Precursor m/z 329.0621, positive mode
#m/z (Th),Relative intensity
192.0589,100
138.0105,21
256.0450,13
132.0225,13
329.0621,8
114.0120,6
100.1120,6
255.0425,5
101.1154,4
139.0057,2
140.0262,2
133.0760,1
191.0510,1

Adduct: [M+H]+
Formula: C16H13ClN4S
Precursor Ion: C16H14ClN4S+
Fragments: 192.0589 C9H10N3S+, 138.0105 C7H5ClN+, 114.0120 C3H4N3S+
Groups: thioether, benzene ring, aryl chloride
Smiles: Clc1ccccc1C1Nn2c(Cc3ccccc3)nnc2S1
Instrument: Orbitrap ID-X
Collision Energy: 30% (normalized)
